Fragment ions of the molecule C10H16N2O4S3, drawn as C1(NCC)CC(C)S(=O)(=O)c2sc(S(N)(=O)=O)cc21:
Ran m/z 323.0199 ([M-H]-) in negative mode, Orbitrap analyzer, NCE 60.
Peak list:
(63.9619, 5%)
(77.9650, 100%)
(80.9799, 8%)
(154.0327, 4%)
